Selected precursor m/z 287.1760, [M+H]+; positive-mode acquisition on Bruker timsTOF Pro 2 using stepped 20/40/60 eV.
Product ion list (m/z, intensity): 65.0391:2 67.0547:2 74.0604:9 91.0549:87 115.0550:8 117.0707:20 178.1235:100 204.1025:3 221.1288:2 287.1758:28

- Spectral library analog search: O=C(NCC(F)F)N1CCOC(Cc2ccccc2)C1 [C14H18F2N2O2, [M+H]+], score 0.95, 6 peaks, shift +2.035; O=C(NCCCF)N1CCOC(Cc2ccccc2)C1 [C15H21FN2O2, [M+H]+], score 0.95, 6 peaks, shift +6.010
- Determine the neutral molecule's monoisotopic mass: 286.1681
- Possible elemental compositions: C17H22N2O2 (+2.1 ppm), C15H27O3P (-3.7 ppm), C12H22F4N2O (+6.6 ppm); 16 CHNOPSFCl formulas within 10 ppm
- What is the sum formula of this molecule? C17H22N2O2
- Interpreted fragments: 178.1235 C11H16NO+, 117.0707 C9H9+, 91.0549 C7H7+
- Which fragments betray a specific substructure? 91.0549 = benzyl/tropylium
- What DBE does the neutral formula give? 8
- Translate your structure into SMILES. O=C(NC1CC=CC1)N1CCOC(Cc2ccccc2)C1
